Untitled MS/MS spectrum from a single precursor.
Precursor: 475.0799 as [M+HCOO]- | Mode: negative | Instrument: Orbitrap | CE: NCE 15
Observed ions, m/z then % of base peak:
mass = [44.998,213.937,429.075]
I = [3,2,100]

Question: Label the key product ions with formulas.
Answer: 429.075 C21H18FN2O3S2-
Question: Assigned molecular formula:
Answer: C21H19FN2O3S2
Question: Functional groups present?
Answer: amide, aniline nitrogen, sulfonamide, benzene ring, thiophene, aryl fluoride
Question: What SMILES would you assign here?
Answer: c1cc(NC(=O)Cc2ccc(F)cc2)cc2c1CCCN2S(=O)(=O)c1cccs1
